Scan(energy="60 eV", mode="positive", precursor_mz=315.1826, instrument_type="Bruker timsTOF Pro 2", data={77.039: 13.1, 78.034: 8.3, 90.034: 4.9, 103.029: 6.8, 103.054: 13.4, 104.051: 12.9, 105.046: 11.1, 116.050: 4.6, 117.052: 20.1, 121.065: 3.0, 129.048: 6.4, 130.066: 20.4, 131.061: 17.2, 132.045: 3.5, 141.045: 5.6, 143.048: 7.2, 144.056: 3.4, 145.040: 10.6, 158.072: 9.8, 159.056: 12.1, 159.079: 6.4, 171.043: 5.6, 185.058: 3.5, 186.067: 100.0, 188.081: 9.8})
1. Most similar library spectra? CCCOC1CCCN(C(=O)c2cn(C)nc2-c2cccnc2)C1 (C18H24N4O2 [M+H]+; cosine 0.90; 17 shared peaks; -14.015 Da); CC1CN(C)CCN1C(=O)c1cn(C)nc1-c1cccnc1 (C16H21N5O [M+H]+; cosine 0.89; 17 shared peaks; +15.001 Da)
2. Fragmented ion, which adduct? [M+H]+
3. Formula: C17H22N4O2
4. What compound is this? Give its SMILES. CCOC1CCN(C(=O)c2cn(C)nc2-c2cccnc2)CC1
